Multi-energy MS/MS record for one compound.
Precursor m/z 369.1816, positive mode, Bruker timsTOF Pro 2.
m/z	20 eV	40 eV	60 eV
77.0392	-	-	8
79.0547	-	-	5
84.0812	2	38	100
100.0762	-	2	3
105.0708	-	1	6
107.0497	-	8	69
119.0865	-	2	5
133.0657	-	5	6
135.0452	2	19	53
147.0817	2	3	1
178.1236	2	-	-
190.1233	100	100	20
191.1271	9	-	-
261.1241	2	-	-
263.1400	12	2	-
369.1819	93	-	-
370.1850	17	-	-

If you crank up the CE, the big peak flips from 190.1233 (C12H16NO+) to 84.0812 (C5H10N+).
ADDUCT	[M+H]+
FORMULA	C21H24N2O4
SMILES	CC1CN(C(C)C(=O)NCc2ccc(C(=O)O)cc2)Cc2ccccc2O1
